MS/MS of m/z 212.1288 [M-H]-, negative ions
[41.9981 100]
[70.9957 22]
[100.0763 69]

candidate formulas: C11H19NO3 (-2.0 ppm)
formula: C11H19NO3
fragments: 100.0763 C5H10NO-; 41.9981 CNO-
diagnostic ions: 41.9981 = cyanate
groups: carboxylic acid; amide; piperidine
smiles: CC(C)(C)C(=O)N1CCC(C(=O)O)CC1
instrument: Orbitrap ID-X
collision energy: NCE 60%
